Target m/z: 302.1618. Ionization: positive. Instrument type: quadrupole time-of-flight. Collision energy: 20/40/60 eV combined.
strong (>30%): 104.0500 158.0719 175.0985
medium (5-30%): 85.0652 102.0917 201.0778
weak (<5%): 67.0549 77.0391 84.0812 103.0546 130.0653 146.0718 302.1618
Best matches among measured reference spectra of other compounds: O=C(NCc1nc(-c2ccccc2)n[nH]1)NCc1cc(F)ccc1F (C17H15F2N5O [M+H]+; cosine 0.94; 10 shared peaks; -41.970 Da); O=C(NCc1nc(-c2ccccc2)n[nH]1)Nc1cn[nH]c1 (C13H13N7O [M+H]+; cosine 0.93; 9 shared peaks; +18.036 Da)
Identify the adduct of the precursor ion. [M+H]+
Candidate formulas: C10H22F3N5S (-0.9 ppm), C15H19N5O2 (+2.2 ppm), C12H23ClF3N3 (+4.2 ppm), C10H19F4N5O (+6.5 ppm); 22 CHNOPSFCl formulas within 10 ppm
Neutral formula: C15H19N5O2
Assign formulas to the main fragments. 201.0778 C10H9N4O+, 175.0985 C9H11N4+, 158.0719 C9H8N3+, 146.0718 C8H8N3+, 102.0917 C5H12NO+, 85.0652 C5H9O+, 77.0391 C6H5+
What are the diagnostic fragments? 77.0391 = phenyl
Canonical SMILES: O=C(NCc1nc(-c2ccccc2)n[nH]1)NCC1CCCO1
